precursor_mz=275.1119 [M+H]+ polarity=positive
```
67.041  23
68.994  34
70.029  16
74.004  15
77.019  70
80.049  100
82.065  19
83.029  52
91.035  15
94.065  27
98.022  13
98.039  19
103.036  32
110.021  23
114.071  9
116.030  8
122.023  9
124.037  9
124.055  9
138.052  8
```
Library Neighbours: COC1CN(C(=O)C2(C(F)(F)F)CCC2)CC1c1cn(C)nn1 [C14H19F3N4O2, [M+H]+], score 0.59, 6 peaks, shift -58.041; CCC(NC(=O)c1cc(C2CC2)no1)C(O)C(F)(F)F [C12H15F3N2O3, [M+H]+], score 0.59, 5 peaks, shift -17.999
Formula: C11H13F3N4O
Fragments: 103.036 C5H5F2+; 83.029 C5H4F+; 80.049 C5H6N+; 77.019 C3H3F2+; 68.994 CF3+
Smiles: O=C(c1cn(CC=C)nn1)N1CCCC1C(F)(F)F
Instrument: Bruker timsTOF Pro 2
Collision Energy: 60 eV
Ccs: 154.6
